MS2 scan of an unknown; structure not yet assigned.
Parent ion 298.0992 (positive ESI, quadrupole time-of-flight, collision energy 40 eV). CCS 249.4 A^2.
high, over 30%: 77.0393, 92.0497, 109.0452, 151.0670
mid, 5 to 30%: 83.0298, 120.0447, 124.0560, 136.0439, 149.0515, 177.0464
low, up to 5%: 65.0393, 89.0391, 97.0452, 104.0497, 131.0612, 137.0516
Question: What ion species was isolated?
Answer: [M+H]+
Question: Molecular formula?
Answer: C16H12FN3O2
Question: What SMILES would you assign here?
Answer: Cc1ccc(-c2noc(C(=O)Nc3ccccc3)n2)cc1F
